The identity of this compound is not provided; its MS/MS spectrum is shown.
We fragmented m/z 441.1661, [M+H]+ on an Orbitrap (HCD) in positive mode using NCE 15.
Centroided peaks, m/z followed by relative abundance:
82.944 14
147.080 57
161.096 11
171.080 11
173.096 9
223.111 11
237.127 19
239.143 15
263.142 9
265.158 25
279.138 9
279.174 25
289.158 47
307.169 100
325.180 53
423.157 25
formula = C21H29O8P
class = Lipids and lipid-like molecules > Steroids and steroid derivatives > Pregnane steroids
smiles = CC12C=CC(=O)C=C1CCC1C2C(O)CC2(C)C1CCC2(O)C(=O)COP(=O)(O)O
name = Prednisolone phosphate
